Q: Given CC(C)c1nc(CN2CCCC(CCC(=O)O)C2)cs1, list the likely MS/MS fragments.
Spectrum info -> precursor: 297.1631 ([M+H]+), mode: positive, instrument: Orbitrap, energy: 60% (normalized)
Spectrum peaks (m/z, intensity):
Peak m/z;Height
44.979;0.147
70.065;0.116
70.995;1.000
96.081;0.038
140.053;0.599
158.063;0.037
